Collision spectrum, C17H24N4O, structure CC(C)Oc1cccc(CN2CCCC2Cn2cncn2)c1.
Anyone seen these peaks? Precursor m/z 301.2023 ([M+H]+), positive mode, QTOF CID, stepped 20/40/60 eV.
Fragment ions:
77.039:20[C6H5+] 79.055:8[C6H7+] 84.081:14[C5H10N+] 107.050:100[C7H7O+] 149.097:53[C10H13O+] 218.129:11 232.170:31[C15H22NO+] 301.203:80[C17H25N4O+]
